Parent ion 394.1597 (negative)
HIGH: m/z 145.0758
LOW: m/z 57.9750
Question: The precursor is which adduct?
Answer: [M-H]-
Question: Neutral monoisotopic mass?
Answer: 395.1667
Question: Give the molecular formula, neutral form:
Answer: C22H25N3O2S
Question: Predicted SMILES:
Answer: c1(C)cc(C)cc(C)c1NC(=O)CC1SC(Nc2ccc(C)c(C)c2)=NC1=O
Question: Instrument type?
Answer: Orbitrap ID-X
Question: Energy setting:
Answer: NCE 60%
